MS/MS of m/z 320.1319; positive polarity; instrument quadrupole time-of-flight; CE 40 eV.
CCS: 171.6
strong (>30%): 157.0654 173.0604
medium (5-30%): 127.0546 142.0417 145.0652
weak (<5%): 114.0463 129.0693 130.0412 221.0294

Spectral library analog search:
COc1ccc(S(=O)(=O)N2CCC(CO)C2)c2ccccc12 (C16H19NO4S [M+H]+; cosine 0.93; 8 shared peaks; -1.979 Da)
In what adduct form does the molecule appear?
[M+H]+
Candidate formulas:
C9H23ClFN5O2S (+0.4 ppm), C17H21NO3S (+1.3 ppm), C12H16F3N5O2 (-3.1 ppm), C14H23Cl2N3O (+8.8 ppm), C13H23ClN3O2P (+9.3 ppm); 40 CHNOPSFCl formulas within 10 ppm
Formula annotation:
C17H21NO3S
Putative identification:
N-cyclohexyl-4-methoxynaphthalene-1-sulfonamide
Candidate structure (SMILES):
COc1ccc(S(=O)(=O)NC2CCCCC2)c2ccccc12
